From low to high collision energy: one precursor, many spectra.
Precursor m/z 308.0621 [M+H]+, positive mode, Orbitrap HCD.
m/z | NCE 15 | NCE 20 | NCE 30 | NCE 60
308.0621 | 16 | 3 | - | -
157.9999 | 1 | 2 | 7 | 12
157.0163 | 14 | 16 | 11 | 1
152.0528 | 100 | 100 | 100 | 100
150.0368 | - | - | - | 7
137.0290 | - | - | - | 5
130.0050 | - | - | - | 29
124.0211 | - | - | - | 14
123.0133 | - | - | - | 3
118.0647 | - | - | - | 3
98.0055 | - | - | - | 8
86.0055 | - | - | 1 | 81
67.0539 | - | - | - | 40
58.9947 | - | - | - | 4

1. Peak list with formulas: 157.0163 C6H6ClN2O+; 152.0528 C8H10NS+; 124.0211 C6H6NS+; 86.0055 C3H4NS+; 67.0539 C5H7+
2. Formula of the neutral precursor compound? C14H14ClN3OS
3. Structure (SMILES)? O=C(NC1(c2nccs2)CCCC1)c1ncccc1Cl
